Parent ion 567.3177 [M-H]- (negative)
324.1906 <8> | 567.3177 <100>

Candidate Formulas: C34H49ClN2OS (-0.8 ppm), C24H49FN6O4S2 (+1.6 ppm), C31H44N4O6 (-2.0 ppm), C24H50ClN6O5P (-3.4 ppm), C25H45F4N6O2P (-4.9 ppm); 121 CHNOPSFCl formulas within 5 ppm
Formula: C31H44N4O6
Precursor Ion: C31H43N4O6-
Smiles: CC(C)CC1NC(=O)C(Cc2ccccc2)NC(=O)C(CCCCCC(=O)C2CO2)NC(=O)C2CCCCN2C1=O
Instrument: Orbitrap ID-X
Collision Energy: 20% (normalized)
